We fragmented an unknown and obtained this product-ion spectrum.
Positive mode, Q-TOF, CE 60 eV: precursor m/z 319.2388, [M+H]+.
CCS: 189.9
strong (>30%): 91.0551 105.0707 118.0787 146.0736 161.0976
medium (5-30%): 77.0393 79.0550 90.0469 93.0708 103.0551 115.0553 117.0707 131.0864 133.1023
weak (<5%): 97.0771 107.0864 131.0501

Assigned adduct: [M+H]+. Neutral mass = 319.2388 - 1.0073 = 318.2315 Da.
My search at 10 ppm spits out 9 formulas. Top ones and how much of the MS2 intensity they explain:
C12H30N8S +0.3 ppm, 3%
C19H30N2O2 +2.5 ppm, 100%
C14H31ClN6 +5.2 ppm, 21%
C12H27FN8O +7.3 ppm, 39%
C14H28F2N6 -8.9 ppm, 25%
On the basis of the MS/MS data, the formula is C19H30N2O2 (+2.5 ppm; 6 rings and double bonds).
Identify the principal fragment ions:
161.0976 C11H13O+, loss of C8H18N2O
146.0736 C10H10O+, loss of C9H21N2O
133.1023 C10H13+, loss of C9H18N2O2
118.0787 C9H10+, loss of C10H21N2O2
117.0707 C9H9+, loss of C10H22N2O2
Matched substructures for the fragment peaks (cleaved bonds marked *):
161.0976 *C(=O)c1ccc(C(C)(C)C)cc1
133.1023 *c1ccc(C(C)(C)C)cc1
The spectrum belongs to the C19H30N2O2 compound CC(O)CN1CCN(C(=O)c2ccc(C(C)(C)C)cc2)C(C)C1.
